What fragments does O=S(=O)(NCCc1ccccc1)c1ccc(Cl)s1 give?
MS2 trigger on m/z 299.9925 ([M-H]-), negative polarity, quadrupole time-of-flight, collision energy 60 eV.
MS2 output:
79.973 15 / 80.981 100 / 94.984 3 / 116.957 27
